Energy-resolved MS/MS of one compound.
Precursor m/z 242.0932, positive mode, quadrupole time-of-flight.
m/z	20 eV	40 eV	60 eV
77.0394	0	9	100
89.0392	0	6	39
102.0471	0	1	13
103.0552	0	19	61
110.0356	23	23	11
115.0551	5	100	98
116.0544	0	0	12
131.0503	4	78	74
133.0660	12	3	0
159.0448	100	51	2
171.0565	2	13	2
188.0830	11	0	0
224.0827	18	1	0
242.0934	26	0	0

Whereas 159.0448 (C10H7O2+) is the most intense fragment under gentle conditions, 77.0394 (C6H5+) prevails under harsh ones.
1. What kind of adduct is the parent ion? [M+H]+
2. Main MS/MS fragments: 224.0827 C13H10N3O+, 159.0448 C10H7O2+, 133.0660 C9H9O+, 131.0503 C9H7O+, 115.0551 C9H7+, 110.0356 C4H4N3O+, 103.0552 C8H7+, 102.0471 C8H6+
3. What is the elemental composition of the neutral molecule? C13H11N3O2
4. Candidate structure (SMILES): c1ccc2c(c1)C=C(C(=O)Nc1cc[nH]n1)CO2
